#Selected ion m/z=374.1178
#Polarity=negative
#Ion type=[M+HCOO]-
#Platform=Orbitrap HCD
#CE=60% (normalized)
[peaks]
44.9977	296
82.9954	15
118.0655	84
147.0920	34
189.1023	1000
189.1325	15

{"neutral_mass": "329.1198", "precursor_ion": "C18H20N3O4S-", "fragments": "118.0655 C8H8N-", "formula": "C17H19N3O2S", "rdbe": "10", "groups": "amide, urea, benzene ring, thiophene", "smiles": "N1(C(C)=O)CCc2ccc(NC(=O)NCc3cccs3)cc2C1"}
